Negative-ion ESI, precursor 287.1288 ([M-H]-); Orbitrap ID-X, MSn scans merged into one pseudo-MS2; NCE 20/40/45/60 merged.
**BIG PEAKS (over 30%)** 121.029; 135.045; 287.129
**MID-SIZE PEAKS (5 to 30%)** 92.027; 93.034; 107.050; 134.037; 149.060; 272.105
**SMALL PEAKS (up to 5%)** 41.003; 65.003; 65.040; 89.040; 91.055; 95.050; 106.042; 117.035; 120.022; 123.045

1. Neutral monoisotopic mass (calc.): 288.1362
2. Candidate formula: C17H20O4
3. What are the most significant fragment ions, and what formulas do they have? 272.105 C16H16O4-; 135.045 C8H7O2-; 121.029 C7H5O2-
4. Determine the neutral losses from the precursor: CH3 (a methyl radical) to 272.105
5. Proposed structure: C(CC(O)c1cccc(O)c1)c1ccc(OC)c(OC)c1
6. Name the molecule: (R)-3-(3-(3,4-DIMETHOXYPHENYL)-1-HYDROXYPROPYL)PHENOL
